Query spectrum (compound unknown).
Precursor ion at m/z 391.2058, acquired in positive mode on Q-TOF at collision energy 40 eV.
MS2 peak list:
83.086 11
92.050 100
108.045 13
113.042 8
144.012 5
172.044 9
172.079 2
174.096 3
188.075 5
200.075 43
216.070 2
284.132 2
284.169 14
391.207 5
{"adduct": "[M+H]+", "neutral_mass": "390.1977", "precursor_ion": "C21H31N2O3S+", "fragments": "172.044 C7H10NO2S+; 144.012 C5H6NO2S+; 108.045 C6H6NO+; 92.050 C6H6N+; 83.086 C6H11+", "formula": "C21H30N2O3S", "rdbe": "8", "groups": "amide, benzene ring, morpholine", "smiles": "C=C(C)C(C)(C)C(=O)N1CCOC2(CCS(=O)(=Nc3ccccc3)CC2)C1"}
